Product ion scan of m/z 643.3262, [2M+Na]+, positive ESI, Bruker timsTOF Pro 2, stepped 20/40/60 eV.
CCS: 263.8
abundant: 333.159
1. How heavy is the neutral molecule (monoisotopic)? 310.1681
2. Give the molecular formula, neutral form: C19H22N2O2
